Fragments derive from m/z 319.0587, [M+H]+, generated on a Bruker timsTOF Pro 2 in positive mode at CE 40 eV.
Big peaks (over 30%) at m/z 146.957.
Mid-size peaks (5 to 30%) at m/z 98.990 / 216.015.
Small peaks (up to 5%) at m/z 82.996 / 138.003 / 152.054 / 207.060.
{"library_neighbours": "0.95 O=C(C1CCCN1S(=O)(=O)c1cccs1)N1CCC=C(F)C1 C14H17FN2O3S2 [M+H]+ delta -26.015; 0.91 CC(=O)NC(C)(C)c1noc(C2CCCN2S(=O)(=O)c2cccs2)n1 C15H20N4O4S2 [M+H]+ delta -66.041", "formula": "C12H15FN2O3S2", "smiles": "O=C(C1CCCN1S(=O)(=O)c1cccs1)N1CC(F)C1"}
